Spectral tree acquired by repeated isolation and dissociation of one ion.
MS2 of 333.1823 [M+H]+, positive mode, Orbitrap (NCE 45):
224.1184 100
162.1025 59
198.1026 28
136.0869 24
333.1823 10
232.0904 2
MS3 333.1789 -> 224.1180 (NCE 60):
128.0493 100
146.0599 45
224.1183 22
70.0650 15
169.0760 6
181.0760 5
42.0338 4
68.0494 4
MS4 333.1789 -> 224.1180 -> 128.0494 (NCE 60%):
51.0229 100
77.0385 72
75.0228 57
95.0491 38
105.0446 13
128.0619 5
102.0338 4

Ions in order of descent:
C19H21N6+ -(C5H7N3)-> C14H14N3+
MolecularFormula: C19H20N6. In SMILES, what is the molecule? Cc1nccc(N2CCN(c3cc(-c4ccccc4)ncn3)CC2)n1.
